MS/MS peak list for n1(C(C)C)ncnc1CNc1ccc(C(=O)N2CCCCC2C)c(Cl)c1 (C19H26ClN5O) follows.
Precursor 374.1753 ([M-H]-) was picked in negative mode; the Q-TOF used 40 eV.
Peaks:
**WEAK (below 5%)** 296.150 68.026
**MEDIUM (5-30%)** 215.119 110.073
**STRONG (above 30% of base peak)** 332.129 251.096 83.062
CCS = 196.6
